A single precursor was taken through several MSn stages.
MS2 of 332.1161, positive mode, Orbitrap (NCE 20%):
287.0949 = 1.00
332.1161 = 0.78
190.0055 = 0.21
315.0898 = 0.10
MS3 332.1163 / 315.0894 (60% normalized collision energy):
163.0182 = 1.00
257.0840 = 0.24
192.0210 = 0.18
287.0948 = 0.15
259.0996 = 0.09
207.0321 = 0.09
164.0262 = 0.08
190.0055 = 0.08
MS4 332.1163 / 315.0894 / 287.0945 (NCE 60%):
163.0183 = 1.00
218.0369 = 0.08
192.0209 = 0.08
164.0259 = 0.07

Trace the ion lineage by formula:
C17H19ClN3O2+, minus H3N gives C17H16ClN2O2+, minus CO gives C16H16ClN2O+
Question: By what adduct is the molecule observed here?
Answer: [M+H]+
Question: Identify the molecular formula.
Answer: C17H18ClN3O2
Question: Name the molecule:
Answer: N-(1-carbamoylcyclohexyl)-8-chloroquinoline-5-carboxamide
Question: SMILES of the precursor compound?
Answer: NC(=O)C1(NC(=O)c2ccc(Cl)c3ncccc23)CCCCC1
